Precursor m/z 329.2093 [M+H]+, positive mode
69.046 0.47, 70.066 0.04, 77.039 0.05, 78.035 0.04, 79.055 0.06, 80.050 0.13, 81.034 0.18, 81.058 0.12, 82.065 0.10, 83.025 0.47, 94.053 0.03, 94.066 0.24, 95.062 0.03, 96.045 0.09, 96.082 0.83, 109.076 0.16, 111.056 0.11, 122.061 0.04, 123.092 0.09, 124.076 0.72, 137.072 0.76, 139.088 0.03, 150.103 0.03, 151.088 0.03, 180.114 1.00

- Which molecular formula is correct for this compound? C17H24N6O
- Parent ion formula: C17H25N6O+
- Which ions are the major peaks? 180.114 C9H14N3O+, 137.072 C7H9N2O+, 96.082 C6H10N+
- Structure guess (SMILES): Cc1noc(C2CCCN(Cc3nnc(C4CC4)n3C3CC3)C2)n1
- Instrument: Bruker timsTOF Pro 2
- Collision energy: 60 eV
- Collision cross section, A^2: 179.2
